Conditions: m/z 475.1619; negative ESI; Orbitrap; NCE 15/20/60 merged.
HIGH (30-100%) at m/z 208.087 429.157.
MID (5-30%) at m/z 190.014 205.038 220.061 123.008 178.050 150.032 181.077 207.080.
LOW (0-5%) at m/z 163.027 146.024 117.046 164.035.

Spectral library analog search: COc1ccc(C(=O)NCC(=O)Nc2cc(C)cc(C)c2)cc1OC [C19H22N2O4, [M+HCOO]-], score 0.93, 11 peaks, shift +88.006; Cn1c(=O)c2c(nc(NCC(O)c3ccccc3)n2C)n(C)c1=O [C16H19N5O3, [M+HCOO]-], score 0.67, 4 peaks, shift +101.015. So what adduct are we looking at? [M+HCOO]-. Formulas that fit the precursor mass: C24H22N4O4 (-0.9 ppm), C16H24ClFN8O3 (-1.6 ppm), C13H24F6N4O5 (-3.2 ppm), C23H25F2N2O2P (+3.5 ppm); 92 CHNOPSFCl formulas within 5 ppm. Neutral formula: C24H22N4O4. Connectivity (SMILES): COc1ccc(C(=O)NCC(=O)Nc2ccc(-n3cnc4ccccc43)cc2)cc1OC.
